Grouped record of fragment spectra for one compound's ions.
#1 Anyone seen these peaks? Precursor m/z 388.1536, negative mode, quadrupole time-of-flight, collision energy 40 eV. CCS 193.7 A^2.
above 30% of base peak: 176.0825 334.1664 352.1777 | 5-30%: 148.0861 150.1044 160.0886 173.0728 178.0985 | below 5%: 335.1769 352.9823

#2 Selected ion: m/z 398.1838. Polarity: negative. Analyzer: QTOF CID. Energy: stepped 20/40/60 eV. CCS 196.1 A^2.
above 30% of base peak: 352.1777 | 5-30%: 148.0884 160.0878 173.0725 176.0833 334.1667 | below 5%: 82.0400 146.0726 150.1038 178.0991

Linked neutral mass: 353.1842 from 388.1536 as [M+Cl]-; 353.1856 from 398.1838 as [M+HCOO]-
- Candidate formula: C19H23N5O2
- What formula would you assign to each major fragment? from the [M+HCOO]- precursor, 352.1777 C19H22N5O2-; 334.1667 C19H20N5O-; 176.0833 C9H10N3O-; 173.0725 C10H9N2O-; 160.0878 C9H10N3-
- Which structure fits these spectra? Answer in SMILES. Cc1nnc(C2CC(O)C(CNC(=O)c3ccc4ccn(C)c4c3)C2)[nH]1
